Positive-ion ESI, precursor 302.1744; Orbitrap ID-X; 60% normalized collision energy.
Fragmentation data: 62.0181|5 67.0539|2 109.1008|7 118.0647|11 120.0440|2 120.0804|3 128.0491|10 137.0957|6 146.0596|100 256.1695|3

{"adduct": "[M+H]+", "neutral_mass": "301.1678", "formula": "C18H23NO3", "fragments": "256.1695 C17H22NO+; 146.0596 C9H8NO+; 137.0957 C9H13O+; 128.0491 C9H6N+; 118.0647 C8H8N+; 109.1008 C8H13+", "neutral_losses": "CH2O2 (formic acid (or H2O + CO)) to 256.1695", "class": "Organoheterocyclic compounds / Indoles and derivatives", "smiles": "CC1(C(=O)O)CCC(C(=O)N2CCc3ccccc32)C1(C)C"}
